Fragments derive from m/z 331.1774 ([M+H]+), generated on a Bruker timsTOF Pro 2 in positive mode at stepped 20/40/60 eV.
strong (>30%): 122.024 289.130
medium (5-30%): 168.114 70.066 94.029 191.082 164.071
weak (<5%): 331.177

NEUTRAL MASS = 330.1692
NEUTRAL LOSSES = C3H6 (propene) to 289.130
DIAGNOSTIC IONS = 70.066 = pyrrolinium (proline/pyrrolidine immonium)
FORMULA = C17H22N4O3
RDBE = 9
SMILES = c1nc(OC(C)C)ccc1C(=O)N1CCCC1c1noc(CC)n1
